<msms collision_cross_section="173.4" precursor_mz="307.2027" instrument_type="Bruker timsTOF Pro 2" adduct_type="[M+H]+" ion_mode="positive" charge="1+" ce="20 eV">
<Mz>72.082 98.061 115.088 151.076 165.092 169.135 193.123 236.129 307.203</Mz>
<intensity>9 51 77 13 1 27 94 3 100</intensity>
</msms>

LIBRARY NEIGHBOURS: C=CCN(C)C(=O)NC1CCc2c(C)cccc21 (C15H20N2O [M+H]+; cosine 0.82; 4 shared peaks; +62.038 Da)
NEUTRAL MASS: 306.1943
CANDIDATE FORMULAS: C10H26N8OS (+1.3 ppm), C17H26N2O3 (+3.5 ppm), C12H27ClN6O (+6.3 ppm), C12H24F2N6O (-8.3 ppm), C17H29ClF2 (+9.3 ppm); 15 CHNOPSFCl formulas within 10 ppm
FORMULA: C17H26N2O3
FRAGMENTS: 193.123 C12H17O2+; 169.135 C9H17N2O+; 115.088 C5H11N2O+; 98.061 C5H8NO+; 72.082 C4H10N+
SMILES: COc1ccc(C(C)(C)CNC(=O)N2CCCC2)cc1OC
